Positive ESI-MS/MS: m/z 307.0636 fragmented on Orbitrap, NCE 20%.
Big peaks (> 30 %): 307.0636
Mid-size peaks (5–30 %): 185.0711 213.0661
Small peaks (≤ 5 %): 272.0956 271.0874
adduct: [M+H]+
formula: C18H11ClN2O
groups: ketone; benzene ring; pyridine; indole; aryl chloride
smiles: O=C(c1ccccc1Cl)c1nccc2c1[nH]c1ccccc12
